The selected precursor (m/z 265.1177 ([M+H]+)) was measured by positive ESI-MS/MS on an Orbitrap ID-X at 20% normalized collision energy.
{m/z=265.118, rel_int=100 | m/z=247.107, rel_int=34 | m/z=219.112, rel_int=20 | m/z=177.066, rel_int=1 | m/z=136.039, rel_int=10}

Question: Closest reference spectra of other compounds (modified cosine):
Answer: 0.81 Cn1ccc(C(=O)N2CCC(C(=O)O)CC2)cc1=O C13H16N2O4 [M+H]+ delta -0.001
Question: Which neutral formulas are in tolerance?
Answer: C7H17N6O3P (+1.7 ppm), C13H16N2O4 (-2.2 ppm), C14H17FN2S (+2.9 ppm), C13H22ClFS (-4.0 ppm); 8 CHNOPSFCl formulas within 5 ppm
Question: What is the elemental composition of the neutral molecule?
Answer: C13H16N2O4
Question: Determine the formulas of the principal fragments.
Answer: 247.107 C13H15N2O3+, 219.112 C12H15N2O2+, 136.039 C7H6NO2+
Question: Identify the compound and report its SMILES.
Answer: Cn1ccc(C(=O)N2CCCC(C(=O)O)C2)cc1=O
Question: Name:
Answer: 1-(1-methyl-2-oxo-1,2-dihydropyridine-4-carbonyl)piperidine-3-carboxylic acid
